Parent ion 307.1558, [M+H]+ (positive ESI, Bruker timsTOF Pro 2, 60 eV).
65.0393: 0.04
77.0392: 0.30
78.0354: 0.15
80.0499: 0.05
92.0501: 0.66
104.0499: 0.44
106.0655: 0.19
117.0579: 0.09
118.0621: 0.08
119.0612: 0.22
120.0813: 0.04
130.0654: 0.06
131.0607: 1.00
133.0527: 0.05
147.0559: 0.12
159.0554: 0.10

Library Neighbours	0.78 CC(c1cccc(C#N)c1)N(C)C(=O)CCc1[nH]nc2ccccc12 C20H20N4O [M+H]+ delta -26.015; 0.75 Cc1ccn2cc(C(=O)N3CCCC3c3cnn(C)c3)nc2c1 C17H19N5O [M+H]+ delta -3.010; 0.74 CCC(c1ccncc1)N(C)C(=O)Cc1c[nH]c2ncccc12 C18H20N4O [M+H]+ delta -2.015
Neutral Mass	306.1481
Candidate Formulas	C15H27FOS2 (-0.7 ppm), C18H18N4O (+1.5 ppm), C11H15FN10 (+6.5 ppm), C14H24ClFN2O2 (-8.2 ppm), C11H23N4O4P (+9.2 ppm); 28 CHNOPSFCl formulas within 10 ppm
Formula	C18H18N4O
Precursor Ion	C18H19N4O+
Fragments	131.0607 C8H7N2+, 119.0612 C7H7N2+, 104.0499 C7H6N+, 92.0501 C6H6N+, 77.0392 C6H5+
Diagnostic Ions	77.0392 = phenyl
Smiles	O=C(Cn1cnc2ccccc21)N(Cc1ccccn1)C1CC1
Name	2-(1H-1,3-benzodiazol-1-yl)-N-cyclopropyl-N-[(pyridin-2-yl)methyl]acetamide
